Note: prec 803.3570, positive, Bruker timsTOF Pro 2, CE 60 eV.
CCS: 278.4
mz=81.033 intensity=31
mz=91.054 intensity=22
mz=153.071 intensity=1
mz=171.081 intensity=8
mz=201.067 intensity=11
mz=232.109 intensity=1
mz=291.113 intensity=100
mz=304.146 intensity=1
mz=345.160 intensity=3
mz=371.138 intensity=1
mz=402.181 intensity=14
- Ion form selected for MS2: [2M+H]+
- What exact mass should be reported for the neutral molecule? 401.1739
- Which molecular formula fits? C24H23N3O3
- Give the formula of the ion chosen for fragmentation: C48H47N6O6+
- Note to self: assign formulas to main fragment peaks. 291.113 C18H15N2O2+, 91.054 C7H7+, 81.033 C5H5O+
- Top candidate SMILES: c1(-c2nn(Cc3ccccc3)cc2C(=O)N(C)Cc2ccco2)ccc(OC)cc1
